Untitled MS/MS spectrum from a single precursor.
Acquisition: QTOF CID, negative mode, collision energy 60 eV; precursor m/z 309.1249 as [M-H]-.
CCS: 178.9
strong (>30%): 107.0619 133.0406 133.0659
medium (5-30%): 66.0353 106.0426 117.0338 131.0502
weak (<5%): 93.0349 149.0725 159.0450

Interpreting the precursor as [M-H]- gives M = 309.1249 + 1.0073, i.e. 310.1322 Da.
39 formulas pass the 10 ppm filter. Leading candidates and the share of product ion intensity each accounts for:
C11H18N8OS -0.8 ppm, 100%
C18H18N2O3 +1.4 ppm, 100%
C15H19FN2O4 -2.3 ppm, 100%
C13H19ClN6O +4.2 ppm, 100%
Result: C18H18N2O3 (+1.4 ppm, RDBE 11). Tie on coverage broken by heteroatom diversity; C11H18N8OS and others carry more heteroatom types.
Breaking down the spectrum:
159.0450 C10H7O2-, loss of C8H10N2O
149.0725 C8H9N2O-, loss of C10H8O2
133.0659 C9H9O-, loss of C9H8N2O2
133.0406 C7H5N2O-, loss of C11H12O2
131.0502 C9H7O-, loss of C9H10N2O2
117.0338 C8H5O-, loss of C10H12N2O2
107.0619 C6H7N2-, loss of C12H10O3
106.0426 C7H6O-, loss of C11H11N2O2
66.0353 C4H4N-, loss of C14H13NO3
These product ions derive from CC(=O)Nc1cccc(NC(=O)C2CCOc3ccccc32)c1, molecular formula C18H18N2O3.
